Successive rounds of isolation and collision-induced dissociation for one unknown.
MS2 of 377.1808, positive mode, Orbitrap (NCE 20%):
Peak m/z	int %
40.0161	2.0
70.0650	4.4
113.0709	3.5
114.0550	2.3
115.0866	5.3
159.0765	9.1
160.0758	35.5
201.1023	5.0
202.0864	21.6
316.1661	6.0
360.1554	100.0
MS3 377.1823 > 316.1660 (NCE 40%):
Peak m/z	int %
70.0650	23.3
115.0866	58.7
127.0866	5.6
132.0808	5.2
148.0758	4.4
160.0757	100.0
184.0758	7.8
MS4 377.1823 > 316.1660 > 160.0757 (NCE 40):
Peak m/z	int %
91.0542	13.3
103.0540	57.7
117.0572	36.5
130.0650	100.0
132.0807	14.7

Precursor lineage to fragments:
C18H25N4O5+ -(CH3NO2)-> C17H22N3O3+ -(C7H12N2O2)-> C10H10NO+
What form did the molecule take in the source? [M+H]+
Best-fit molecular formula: C18H24N4O5
Deduced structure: COc1cccc2ccn(CCC(=O)NC(CCCNC(N)=O)C(=O)O)c12
